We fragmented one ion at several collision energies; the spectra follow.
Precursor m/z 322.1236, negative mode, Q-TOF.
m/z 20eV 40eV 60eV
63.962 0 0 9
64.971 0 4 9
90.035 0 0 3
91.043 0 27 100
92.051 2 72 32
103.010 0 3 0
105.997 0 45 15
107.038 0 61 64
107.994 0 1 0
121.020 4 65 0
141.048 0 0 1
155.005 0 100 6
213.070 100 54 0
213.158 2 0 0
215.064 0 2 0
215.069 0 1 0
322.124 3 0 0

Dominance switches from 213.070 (C9H13N2O2S-) to 91.043 (C6H5N-) across the collision energy range.
{"adduct": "[M-H]-", "fragments": "213.070 C9H13N2O2S-; 155.005 C6H5NO2S-; 121.020 C3H7NO2S-; 107.038 C6H5NO-; 105.997 C2H4NO2S-; 92.051 C6H6N-; 91.043 C6H5N-", "formula": "C15H21N3O3S", "smiles": "Cc1noc(C)c1CNc1ccc(S(=O)(=O)NC(C)C)cc1"}
